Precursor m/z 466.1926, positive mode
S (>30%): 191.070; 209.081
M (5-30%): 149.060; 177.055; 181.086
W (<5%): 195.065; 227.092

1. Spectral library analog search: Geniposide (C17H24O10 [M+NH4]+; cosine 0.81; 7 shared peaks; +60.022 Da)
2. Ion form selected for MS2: [M+NH4]+
3. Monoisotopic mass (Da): 448.1581
4. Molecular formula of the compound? C19H28O12
5. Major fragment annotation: 209.081 C11H13O4+; 191.070 C11H11O3+; 181.086 C10H13O3+
6. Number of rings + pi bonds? 6
7. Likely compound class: Terpene glycosides
8. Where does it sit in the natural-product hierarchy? Terpenoids / Monoterpenoids / Iridoids monoterpenoids
9. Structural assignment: COC(=O)C1=COC(OC2OC(CO)C(O)C(O)C2O)C2C1C(O)CC2(C)OC(C)=O
10. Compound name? 8-O-Acetyl shanzhiside methyl ester
11. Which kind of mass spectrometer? Orbitrap ID-X
12. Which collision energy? NCE 20
